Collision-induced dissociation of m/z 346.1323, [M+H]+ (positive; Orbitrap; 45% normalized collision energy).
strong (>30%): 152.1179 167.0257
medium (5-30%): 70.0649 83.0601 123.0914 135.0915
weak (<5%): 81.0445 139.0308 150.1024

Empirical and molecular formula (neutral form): C18H20ClN3O2. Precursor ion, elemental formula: C18H21ClN3O2+. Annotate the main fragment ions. 167.0257 C9H8ClO+; 152.1179 C8H14N3+; 83.0601 C4H7N2+. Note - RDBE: 10. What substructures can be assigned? amide, benzene ring, piperidine, pyrazole, aryl chloride. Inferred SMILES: O=C(Cc1cc(Cl)cc2c1OCC2)N1CCCC(c2ccn[nH]2)C1.
